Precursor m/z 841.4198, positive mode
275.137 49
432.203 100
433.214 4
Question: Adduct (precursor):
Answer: [2M+Na]+
Question: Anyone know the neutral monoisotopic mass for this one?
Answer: 409.2148
Question: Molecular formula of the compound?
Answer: C19H31N5O3S
Question: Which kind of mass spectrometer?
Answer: Bruker timsTOF Pro 2
Question: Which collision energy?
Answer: 60 eV
Question: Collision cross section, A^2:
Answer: 277.5
